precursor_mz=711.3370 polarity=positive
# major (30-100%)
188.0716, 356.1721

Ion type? [2M+H]+
Top-ranked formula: C18H21N5O3
Determine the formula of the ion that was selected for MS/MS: C36H43N10O6+
Structure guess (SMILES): CN1C(=O)CCc2cc(C(=O)N3CCCCC3c3nc(=O)[nH][nH]3)ccc21
Instrument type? Bruker timsTOF Pro 2
Energy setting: 40 eV
CCS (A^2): 267.6
